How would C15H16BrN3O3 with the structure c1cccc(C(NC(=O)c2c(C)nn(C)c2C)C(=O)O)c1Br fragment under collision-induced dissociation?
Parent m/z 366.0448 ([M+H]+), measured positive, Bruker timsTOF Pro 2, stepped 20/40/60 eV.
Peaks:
Low abundance (up to 5%) at m/z 109.076 [C6H9N2+], 110.084 [C6H10N2+], 154.098 [C7H12N3O+], 183.976 [C7H7BrN+], 209.955 [C8H5BrNO+], 240.114 [C14H14N3O+], 322.055 [C14H17BrN3O+].
Less abundant (5 to 30%) at m/z 111.092 [C6H11N2+], 134.037 [C6H4N3O+], 137.071 [C7H9N2O+], 168.965 [C7H6Br+], 320.039 [C14H15BrN3O+].
Abundant (over 30%) at m/z 366.045 [C15H17BrN3O3+].
Collision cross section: 178.1
